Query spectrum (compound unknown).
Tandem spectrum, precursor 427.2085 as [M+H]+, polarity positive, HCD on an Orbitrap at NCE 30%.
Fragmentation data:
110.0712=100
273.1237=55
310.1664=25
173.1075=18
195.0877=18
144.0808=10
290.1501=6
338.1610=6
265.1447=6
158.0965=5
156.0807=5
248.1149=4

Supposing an [M+H]+ ion, M works out to 427.2085 - 1.0073 = 426.2012 Da.
66 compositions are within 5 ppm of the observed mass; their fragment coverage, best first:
C21H26N6O4 -0.8 ppm, 100%
C15H27N10O3P +1.6 ppm, 100%
C16H27ClN10O2 +1.2 ppm, 98%
C12H28FN10O4P -1.0 ppm, 92%
C19H28F2N6OS -0.3 ppm, 78%
Rather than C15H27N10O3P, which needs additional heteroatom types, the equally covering C21H26N6O4 is selected (-0.8 ppm, RDBE 12).
Product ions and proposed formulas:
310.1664 C17H20N5O+, loss of C4H7NO3
273.1237 C15H17N2O3+, loss of C6H10N4O
195.0877 C8H11N4O2+, loss of C13H16N2O2
173.1075 C11H13N2+, loss of C10H14N4O4
110.0712 C5H8N3+, loss of C16H19N3O4; histidine immonium
Bond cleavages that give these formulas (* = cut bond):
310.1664 *C(Cc1c(C)[nH]c2ccccc12)NC(=O)C(N)Cc1cnc[nH]1
273.1237 *C(Cc1c(C)[nH]c2ccccc12)C(=O)NC(C)C(=O)O
195.0877 *C(=O)C(*)NC(=O)C(N)Cc1cnc[nH]1
173.1075 *NC(*)Cc1c(C)[nH]c2ccccc12
Our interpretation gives His-[D-2-ME-Trp]-Ala (C21H26N6O4): Cc1[nH]c2ccccc2c1CC(NC(=O)C(N)Cc1cnc[nH]1)C(=O)NC(C)C(=O)O
